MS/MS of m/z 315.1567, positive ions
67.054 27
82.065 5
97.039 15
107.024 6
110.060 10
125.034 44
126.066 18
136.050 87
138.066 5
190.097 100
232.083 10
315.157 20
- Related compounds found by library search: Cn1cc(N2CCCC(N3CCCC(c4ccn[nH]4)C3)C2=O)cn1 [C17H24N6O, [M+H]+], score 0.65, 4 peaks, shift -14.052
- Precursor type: [M+H]+
- Molecular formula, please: C15H18N6O2
- formula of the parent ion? C15H19N6O2+
- Annotated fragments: 190.097 C10H12N3O+; 136.050 C6H6N3O+; 126.066 C5H8N3O+; 97.039 C4H5N2O+; 67.054 C5H7+
- Sum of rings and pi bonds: 10
- Record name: 3-METHOXY-N-[1-(PYRAZINE-2-CARBONYL)PIPERIDIN-4-YL]PYRAZIN-2-AMINE
- SMILES: COc1nccnc1NC1CCN(C(=O)c2cnccn2)CC1
- MS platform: Orbitrap ID-X
- Collision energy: NCE 30%
